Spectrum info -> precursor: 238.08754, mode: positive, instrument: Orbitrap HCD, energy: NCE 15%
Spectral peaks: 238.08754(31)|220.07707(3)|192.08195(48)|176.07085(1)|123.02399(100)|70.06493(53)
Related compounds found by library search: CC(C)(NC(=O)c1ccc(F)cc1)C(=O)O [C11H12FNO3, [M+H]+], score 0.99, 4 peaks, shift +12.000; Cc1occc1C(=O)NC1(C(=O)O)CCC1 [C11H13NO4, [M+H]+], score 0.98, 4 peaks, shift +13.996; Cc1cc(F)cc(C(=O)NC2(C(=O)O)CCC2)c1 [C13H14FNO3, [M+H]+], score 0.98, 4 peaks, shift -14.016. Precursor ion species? [M+H]+. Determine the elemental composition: C12H12FNO3. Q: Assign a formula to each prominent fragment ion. 192.08195 C11H11FNO+; 123.02399 C7H4FO+; 70.06493 C4H8N+. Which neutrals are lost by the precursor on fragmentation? CH2O2 (formic acid (or H2O + CO)) to 192.08195. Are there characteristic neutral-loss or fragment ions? 70.06493 = pyrrolinium (proline/pyrrolidine immonium). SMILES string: O=C(O)C1CCCN1C(=O)c1ccc(F)cc1.
